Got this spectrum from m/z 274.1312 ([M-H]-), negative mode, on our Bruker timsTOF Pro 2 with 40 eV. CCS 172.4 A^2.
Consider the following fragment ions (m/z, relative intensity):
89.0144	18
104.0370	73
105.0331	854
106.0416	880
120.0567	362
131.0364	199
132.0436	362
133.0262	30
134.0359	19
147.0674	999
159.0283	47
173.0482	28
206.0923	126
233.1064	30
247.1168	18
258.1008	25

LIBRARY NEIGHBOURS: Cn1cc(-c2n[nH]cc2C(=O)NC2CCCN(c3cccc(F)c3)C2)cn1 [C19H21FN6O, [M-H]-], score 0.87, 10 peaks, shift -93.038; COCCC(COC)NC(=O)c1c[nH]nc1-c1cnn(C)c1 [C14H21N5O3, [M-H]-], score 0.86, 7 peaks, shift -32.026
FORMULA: C13H17N5O2
PRECURSOR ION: C13H16N5O2-
GROUPS: amide; pyrazole
SMILES: Cn1cc(-c2n[nH]cc2C(=O)NC2CCOCC2)cn1
